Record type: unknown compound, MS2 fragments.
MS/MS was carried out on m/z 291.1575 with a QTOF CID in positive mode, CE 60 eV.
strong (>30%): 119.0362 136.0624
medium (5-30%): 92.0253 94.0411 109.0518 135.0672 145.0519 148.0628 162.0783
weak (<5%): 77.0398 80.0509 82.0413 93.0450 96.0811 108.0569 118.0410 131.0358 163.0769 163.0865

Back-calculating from [M+H]+, 291.1575 - 1.0073 yields a neutral mass of 290.1502 Da.
For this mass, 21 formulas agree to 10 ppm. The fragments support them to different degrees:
C10H19FN6O3 -0.1 ppm, 100%
C11H23N4O3P -1.9 ppm, 96%
C12H23ClN4O2 -2.5 ppm, 95%
C13H18N6O2 +3.8 ppm, 100%
C8H19ClN10 +6.7 ppm, 54%
Fragment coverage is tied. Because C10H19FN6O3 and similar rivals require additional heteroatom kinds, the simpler C13H18N6O2 is chosen (+3.8 ppm; RDBE 8).
The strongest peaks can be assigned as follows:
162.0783 C7H8N5+, loss of C6H11NO2
148.0628 C6H6N5+, loss of C7H13NO2
145.0519 C7H5N4+, loss of C6H14N2O2
136.0624 C5H6N5+, loss of C8H13NO2; protonated adenine
119.0362 C5H3N4+, loss of C8H16N2O2
Suggested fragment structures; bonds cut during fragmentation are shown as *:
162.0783 *C(C)n1cnc2c(N)ncnc21
148.0628 *C(*)n1cnc2c(N)ncnc21
145.0519 *c1ncnc2c1ncn2C(*)C
136.0624 *n1cnc2c(N)ncnc21
Conclusion: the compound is COCC1(NC(=O)C(C)n2cnc3c(N)ncnc32)CC1, formula C13H18N6O2.
